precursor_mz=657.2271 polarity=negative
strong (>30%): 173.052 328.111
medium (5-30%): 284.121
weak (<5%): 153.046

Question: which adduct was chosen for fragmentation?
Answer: [2M-H]-
Question: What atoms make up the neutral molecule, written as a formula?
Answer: C17H16FN3O3
Question: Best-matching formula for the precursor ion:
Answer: C34H31F2N6O6-
Question: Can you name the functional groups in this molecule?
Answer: carboxylic acid, amide, benzene ring, pyrrolidine, pyrimidine, aryl fluoride
Question: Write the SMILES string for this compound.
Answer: CC1CN(C(=O)c2ccc(-c3cncnc3)cc2F)CC1C(=O)O
Question: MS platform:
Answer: Bruker timsTOF Pro 2
Question: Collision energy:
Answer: stepped 20/40/60 eV
Question: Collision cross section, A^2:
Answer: 246.9
